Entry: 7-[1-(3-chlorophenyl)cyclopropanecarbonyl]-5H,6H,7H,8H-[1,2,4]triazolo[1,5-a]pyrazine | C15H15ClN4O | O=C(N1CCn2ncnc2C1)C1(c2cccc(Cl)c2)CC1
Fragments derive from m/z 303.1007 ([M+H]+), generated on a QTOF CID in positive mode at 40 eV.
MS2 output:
**> 30 %** 115.0549 [C9H7+], 116.0627 [C9H8+], 151.0320 [C9H8Cl+]
**5–30 %** 108.0567, 110.0353, 123.0676, 125.0162 [C7H6Cl+], 149.0162 [C9H6Cl+], 151.0622 [C6H7N4O+], 163.0317 [C10H8Cl+], 206.0732 [C12H13ClN+], 275.1059 [C14H16ClN4+], 303.1011 [C15H16ClN4O+]
**≤ 5 %** 83.0254, 96.0564 [C4H6N3+], 97.0636, 130.0789, 137.0161 [C8H6Cl+], 153.0468 [C9H10Cl+], 234.0685 [C13H13ClNO+]
CCS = 166.1
